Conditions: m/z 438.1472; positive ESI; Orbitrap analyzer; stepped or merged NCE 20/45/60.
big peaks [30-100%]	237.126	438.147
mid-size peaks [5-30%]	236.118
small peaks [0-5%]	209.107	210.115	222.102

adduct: [M+H]+
neutral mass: 437.1409
formula: C23H23N3O4S
smiles: c1cn2cc(-c3ccc(C)c(NS(=O)(=O)c4ccc(OC)c(OC)c4)c3)nc2cc1C
name: 3,4-DIMETHOXY-N-(2-METHYL-5-{7-METHYLIMIDAZO[1,2-A]PYRIDIN-2-YL}PHENYL)BENZENE-1-SULFONAMIDE
